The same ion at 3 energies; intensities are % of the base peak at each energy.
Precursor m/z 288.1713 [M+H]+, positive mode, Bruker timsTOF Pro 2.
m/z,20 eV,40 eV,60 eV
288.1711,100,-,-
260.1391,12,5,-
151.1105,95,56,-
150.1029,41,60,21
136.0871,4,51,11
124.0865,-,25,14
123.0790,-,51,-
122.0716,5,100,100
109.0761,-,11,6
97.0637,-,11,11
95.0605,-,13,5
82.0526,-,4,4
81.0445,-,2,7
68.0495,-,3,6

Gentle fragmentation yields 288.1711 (C16H22N3O2+) as the main ion, while stronger fragmentation makes 122.0716 (C6H8N3+) the main ion.
{"fragments": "260.1391 C14H18N3O2+; 150.1029 C8H12N3+; 136.0871 C7H10N3+; 124.0865 C6H10N3+; 123.0790 C8H11O+; 122.0716 C6H8N3+; 97.0637 C6H9O+", "formula": "C16H21N3O2", "smiles": "Cn1c(COc2ccccc2OCC)nnc1C1CCC1", "name": "3-cyclobutyl-5-[(2-ethoxyphenoxy)methyl]-4-methyl-4H-1,2,4-triazole"}
